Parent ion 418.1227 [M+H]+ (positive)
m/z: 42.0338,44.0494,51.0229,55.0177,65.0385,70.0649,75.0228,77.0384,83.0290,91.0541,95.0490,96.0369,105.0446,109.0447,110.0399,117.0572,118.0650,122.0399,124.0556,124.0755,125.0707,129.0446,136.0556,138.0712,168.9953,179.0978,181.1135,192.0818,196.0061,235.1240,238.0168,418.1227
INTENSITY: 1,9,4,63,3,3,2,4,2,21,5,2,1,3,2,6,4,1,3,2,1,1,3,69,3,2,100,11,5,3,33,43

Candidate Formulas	C12H21F6N3O4S (-0.7 ppm), C20H20FN3O4S (-1.0 ppm), C18H20ClN7OS (+3.8 ppm), C15H15F4N7O3 (-4.4 ppm), C23H19F4NS (-4.8 ppm); 102 CHNOPSFCl formulas within 5 ppm
Formula	C20H20FN3O4S
Precursor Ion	C20H21FN3O4S+
Diagnostic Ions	77.0384 = phenyl
Smiles	O=C(CCN1C(=O)c2ccccc2S1(=O)=O)N1CCN(c2ccccc2F)CC1
Instrument	Orbitrap ID-X, MSn scans merged into one pseudo-MS2
Collision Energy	stepped or merged NCE 20/30/40/60
